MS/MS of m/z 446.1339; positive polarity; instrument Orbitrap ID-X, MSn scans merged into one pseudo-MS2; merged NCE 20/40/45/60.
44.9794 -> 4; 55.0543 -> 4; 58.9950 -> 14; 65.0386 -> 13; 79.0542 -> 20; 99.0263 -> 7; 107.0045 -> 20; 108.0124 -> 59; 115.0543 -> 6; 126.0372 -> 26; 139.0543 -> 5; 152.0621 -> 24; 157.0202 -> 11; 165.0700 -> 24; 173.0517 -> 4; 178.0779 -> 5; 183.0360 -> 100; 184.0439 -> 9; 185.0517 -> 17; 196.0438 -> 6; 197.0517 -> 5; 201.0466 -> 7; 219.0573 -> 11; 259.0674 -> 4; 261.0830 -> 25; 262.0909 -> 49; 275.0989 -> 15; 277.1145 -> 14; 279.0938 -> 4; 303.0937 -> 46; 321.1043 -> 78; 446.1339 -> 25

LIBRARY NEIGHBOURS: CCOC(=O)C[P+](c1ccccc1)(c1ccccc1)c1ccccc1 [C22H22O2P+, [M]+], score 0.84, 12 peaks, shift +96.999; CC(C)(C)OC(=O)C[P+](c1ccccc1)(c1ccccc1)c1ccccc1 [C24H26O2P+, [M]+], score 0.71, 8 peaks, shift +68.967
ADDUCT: [M]+
FORMULA: C26H25NO2PS+
GROUPS: ester; benzene ring; thiazole
SMILES: Cc1ncsc1CCOC(=O)C[P+](c1ccccc1)(c1ccccc1)c1ccccc1
